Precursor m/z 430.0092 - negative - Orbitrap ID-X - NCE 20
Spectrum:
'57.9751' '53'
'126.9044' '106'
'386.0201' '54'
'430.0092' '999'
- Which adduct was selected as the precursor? [M-H]-
- exact_mass_neutral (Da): 431.0164
- State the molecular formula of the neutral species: C15H18IN3O2S
- What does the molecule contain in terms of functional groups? amide, lactam, benzene ring, piperazine
- Name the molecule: N-(2-ethyl-3-oxopiperazine-1-carbonothioyl)-3-iodo-4-methylbenzamide
- Top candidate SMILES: CCC1C(=O)NCCN1C(=S)NC(=O)c1ccc(C)c(I)c1
